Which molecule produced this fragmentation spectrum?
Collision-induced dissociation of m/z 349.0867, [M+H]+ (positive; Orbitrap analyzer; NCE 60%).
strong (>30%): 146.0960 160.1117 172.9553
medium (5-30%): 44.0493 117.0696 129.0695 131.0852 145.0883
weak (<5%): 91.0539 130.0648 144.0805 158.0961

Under [M+H]+, neutral M equals 349.0867 - 1.0073 = 348.0794 Da.
Candidates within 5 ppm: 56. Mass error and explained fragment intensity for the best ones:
C17H18ClN2O2P -0.1 ppm, 100%
C9H14ClFN10S -0.6 ppm, 100%
C18H18Cl2N2O -0.6 ppm, 100%
C12H15F2N4O4P -1.4 ppm, 100%
Result: C18H18Cl2N2O (-0.6 ppm, RDBE 10). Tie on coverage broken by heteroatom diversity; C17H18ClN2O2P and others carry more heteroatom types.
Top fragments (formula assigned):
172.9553 C7H3Cl2O+, loss of C11H16N2
160.1117 C11H14N+, loss of C7H5Cl2NO
158.0961 C11H12N+, loss of C7H7Cl2NO
146.0960 C10H12N+, loss of C8H7Cl2NO
145.0883 C10H11N+, loss of C8H8Cl2NO
131.0852 C10H11+, loss of C8H8Cl2N2O
129.0695 C10H9+, loss of C8H10Cl2N2O
117.0696 C9H9+, loss of C9H10Cl2N2O
44.0493 C2H6N+, loss of C16H13Cl2NO
Suggested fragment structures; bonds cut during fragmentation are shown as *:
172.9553 *C(=O)c1ccc(Cl)c(Cl)c1
160.1117 *CC1c2ccccc2CCN1C
158.0961 *CC1c2ccccc2CCN1C
146.0960 *C1c2ccccc2CCN1C
Answer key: BPR1M97 (C18H18Cl2N2O); SMILES CN1CCc2ccccc2C1CNC(=O)c1ccc(Cl)c(Cl)c1
